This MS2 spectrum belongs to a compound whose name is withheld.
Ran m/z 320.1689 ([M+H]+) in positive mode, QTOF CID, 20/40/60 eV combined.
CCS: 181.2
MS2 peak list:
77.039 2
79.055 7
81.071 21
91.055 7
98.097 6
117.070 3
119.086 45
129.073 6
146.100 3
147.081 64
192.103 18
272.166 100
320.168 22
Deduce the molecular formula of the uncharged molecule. C18H25NO2S
Suggested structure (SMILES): CSC1CCCC(NC(=O)C2Cc3cc(C)c(C)cc3O2)C1
